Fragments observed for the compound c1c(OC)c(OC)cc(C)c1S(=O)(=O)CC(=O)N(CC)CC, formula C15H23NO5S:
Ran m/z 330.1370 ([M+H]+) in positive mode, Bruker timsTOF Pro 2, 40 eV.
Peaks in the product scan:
w below 5%:
81.070; 107.050 [C7H7O+]; 100.076 [C5H10NO+]; 167.071; 94.042; 74.097 [C4H12N+]
m 5-30%:
109.065 [C7H9O+]; 151.076 [C9H11O2+]; 165.091; 150.068 [C9H10O2+]; 91.055 [C7H7+]; 136.051 [C8H8O2+]
s above 30% of base peak:
152.084 [C9H12O2+]; 137.060 [C8H9O2+]
